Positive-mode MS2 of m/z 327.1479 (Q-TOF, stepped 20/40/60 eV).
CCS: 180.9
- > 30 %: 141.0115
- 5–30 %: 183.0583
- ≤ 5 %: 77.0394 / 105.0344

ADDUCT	[M+H]+
NEUTRAL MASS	326.1397
DIAGNOSTIC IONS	77.0394 = phenyl
FORMULA	C16H23ClN2O3
SMILES	CC(C)Oc1ccc(CN2CCOC(C)C2C(N)=O)cc1Cl
